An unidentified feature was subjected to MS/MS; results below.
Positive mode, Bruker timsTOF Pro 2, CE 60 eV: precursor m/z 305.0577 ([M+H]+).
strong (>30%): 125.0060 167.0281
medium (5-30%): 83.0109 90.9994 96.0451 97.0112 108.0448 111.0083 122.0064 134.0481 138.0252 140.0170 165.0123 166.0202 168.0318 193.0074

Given [M+H]+, one obtains M = 305.0577 - 1.0073 = 304.0504 Da.
How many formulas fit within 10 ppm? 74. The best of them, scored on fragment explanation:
C8H13N6O3PS -1.1 ppm, 100%
C12H11F3N2O2S +3.6 ppm, 98%
C12H6F2N6O2 -5.3 ppm, 100%
Product-ion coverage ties C12H11F3N2O2S with C12H6F2N6O2; formula assigned as C12H11F3N2O2S (+3.6 ppm, RDBE 7).
The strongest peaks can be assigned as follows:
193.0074 C8H5N2O2S+, loss of C4H7F3
122.0064 C6H4NS+, loss of C6H8F3NO2
90.9994 C3HF2O+, loss of C9H11FN2OS
83.0109 C2H2F3+, loss of C10H10N2O2S
ID: CCOc1ccc2nc(NC(=O)CC(F)(F)F)sc2c1  FORMULA: C12H11F3N2O2S
